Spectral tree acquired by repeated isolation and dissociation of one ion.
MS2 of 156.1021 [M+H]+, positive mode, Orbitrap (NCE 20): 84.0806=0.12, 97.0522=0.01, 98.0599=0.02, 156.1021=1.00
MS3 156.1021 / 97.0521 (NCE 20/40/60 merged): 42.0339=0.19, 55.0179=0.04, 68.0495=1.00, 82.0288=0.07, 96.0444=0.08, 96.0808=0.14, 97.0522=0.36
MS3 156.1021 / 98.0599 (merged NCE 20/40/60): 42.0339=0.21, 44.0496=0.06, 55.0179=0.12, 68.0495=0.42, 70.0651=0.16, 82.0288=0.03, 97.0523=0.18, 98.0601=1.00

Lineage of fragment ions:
C8H14NO2+, minus C3H7O gives C5H7NO+
C8H14NO2+, minus C3H6O gives C5H8NO+
What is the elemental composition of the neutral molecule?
C8H13NO2
Based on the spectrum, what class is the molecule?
Organoheterocyclic compounds > Oxazinanes > Morpholines
What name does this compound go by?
Scopine
SMILES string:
CN1C2CC(O)CC1C1OC12
Where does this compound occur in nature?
Datura stramonium, Anthocercis myosotidea
